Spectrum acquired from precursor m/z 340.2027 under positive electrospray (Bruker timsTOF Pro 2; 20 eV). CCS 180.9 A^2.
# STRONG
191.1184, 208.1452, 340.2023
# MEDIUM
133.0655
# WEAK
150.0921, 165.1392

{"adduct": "[M+H]+", "formula": "C20H25N3O2", "smiles": "CC(C)C(CNC(=O)NC1c2ccccc2CC1O)c1cccnc1"}
